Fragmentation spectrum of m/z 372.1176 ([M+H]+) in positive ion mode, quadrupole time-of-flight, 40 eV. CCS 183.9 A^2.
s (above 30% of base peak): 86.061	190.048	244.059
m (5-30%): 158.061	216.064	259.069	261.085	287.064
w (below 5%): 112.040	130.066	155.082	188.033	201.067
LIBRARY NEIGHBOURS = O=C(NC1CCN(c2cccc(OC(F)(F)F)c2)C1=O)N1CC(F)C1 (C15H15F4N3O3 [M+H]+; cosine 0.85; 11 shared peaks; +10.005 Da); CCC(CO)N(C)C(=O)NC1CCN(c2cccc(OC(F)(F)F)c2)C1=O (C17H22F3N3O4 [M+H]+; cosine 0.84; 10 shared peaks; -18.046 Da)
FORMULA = C16H16F3N3O4
PRECURSOR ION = C16H17F3N3O4+
FRAGMENTS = 287.064 C12H10F3N2O3+, 259.069 C11H10F3N2O2+, 216.064 C10H9F3NO+, 190.048 C8H7F3NO+, 86.061 C4H8NO+
SMILES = N1(c2cccc(OC(F)(F)F)c2)CCC(NC(=O)N2CCCC2=O)C1=O
